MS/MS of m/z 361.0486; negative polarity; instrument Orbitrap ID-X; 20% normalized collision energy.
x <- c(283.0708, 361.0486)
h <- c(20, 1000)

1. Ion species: [M-H]-
2. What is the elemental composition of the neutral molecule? C17H15FN2O2S2
3. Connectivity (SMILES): CS(=O)(=O)Nc1ccc(-c2csc(Cc3ccc(F)cc3)n2)cc1
